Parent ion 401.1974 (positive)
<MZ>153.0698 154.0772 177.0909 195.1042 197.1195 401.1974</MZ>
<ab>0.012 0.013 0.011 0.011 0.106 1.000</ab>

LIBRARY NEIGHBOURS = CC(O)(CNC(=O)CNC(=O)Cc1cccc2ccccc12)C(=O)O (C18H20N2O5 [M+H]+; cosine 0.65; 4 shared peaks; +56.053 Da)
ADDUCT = [M+H]+
NEUTRAL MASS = 400.1911
FORMULA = C21H25FN4O3
FRAGMENTS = 197.1195 C9H14FN4+
RDBE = 11
SMILES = Cc1ncnc(N2CCN(C(=O)COc3cccc4c3OC(C)(C)C4)CC2)c1F
INSTRUMENT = Orbitrap ID-X
COLLISION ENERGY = NCE 20%
